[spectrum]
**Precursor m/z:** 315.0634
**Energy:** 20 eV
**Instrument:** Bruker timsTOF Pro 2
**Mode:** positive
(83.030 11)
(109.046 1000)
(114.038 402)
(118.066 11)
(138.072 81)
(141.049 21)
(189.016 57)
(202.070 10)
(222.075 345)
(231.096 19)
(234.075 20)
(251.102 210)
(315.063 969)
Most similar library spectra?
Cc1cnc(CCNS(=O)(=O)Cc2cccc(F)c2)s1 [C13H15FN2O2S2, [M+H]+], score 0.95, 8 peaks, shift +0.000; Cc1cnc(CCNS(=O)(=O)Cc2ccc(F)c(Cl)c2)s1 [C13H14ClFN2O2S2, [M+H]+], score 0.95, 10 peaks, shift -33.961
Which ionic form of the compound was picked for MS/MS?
[M+H]+
Neutral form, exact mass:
314.0559
Identify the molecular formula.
C13H15FN2O2S2
Neutral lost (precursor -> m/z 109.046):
C6H10N2O2S2
Which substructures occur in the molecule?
sulfonamide, benzene ring, thiazole, aryl fluoride
What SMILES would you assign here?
Cc1cnc(CCNS(=O)(=O)Cc2ccccc2F)s1
